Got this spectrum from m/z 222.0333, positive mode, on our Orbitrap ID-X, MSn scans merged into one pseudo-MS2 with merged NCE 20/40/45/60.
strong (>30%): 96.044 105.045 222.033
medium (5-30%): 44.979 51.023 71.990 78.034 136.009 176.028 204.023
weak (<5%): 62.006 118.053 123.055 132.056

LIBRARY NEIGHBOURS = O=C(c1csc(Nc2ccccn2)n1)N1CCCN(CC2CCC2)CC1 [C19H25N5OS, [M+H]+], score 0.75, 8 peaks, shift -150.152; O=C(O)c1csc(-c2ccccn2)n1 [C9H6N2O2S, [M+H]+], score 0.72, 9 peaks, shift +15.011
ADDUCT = [M+H]+
NEUTRAL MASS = 221.0259
FORMULA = C9H7N3O2S
GROUPS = carboxylic acid, pyridine, thiazole
SMILES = O=C(O)c1csc(Nc2ccccn2)n1
